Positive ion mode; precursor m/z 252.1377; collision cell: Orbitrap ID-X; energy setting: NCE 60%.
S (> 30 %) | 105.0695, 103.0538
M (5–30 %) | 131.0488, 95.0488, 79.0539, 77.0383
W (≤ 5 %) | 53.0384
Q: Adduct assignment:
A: [M+H]+
Q: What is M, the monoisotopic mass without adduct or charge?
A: 251.1310
Q: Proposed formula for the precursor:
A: C17H18NO+
Q: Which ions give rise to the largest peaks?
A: 131.0488 C9H7O+; 105.0695 C8H9+; 103.0538 C8H7+; 79.0539 C6H7+; 77.0383 C6H5+
Q: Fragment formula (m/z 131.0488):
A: C9H7O+
Q: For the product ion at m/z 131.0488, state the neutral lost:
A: C8H11N
Q: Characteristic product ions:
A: 77.0383 = phenyl
Q: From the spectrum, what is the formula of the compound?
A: C17H17NO
Q: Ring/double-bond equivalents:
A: 10
Q: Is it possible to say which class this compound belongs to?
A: Cinnamic acid amides
Q: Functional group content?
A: amide; benzene ring
Q: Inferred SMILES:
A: c1(CCNC(=O)C=Cc2ccccc2)ccccc1
Q: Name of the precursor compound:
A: N-Phenethylcinnamamide
Q: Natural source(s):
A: Acmella radicans, Spilanthes radicans, Clausena lansium, Clausena indica and 1 more
